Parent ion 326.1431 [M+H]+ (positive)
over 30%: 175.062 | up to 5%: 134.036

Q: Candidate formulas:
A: C17H19N5S (-0.9 ppm), C9H23N7O2S2 (+1.1 ppm), C14H17F2N5O2 (+2.4 ppm); 37 CHNOPSFCl formulas within 10 ppm
Q: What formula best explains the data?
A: C14H17F2N5O2
Q: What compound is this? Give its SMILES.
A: Cc1nc2ccc(NC(=O)N3CCC(F)(F)C(CO)C3)cn2n1
Q: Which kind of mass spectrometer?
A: Bruker timsTOF Pro 2
Q: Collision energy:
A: 40 eV
Q: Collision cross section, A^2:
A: 174.1
